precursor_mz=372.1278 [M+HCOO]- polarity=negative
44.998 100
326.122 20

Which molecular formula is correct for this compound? C19H21NO2S. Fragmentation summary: 326.122 C19H20NO2S-. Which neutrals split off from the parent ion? CH2O2 (formic acid from the adduct) to 326.122. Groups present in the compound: amide, alcohol, benzene ring, thiophene. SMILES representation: O=C(NCC(O)c1ccc(-c2cccs2)cc1)C1CC=CCC1. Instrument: Orbitrap ID-X. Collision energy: merged NCE 15/20/60.
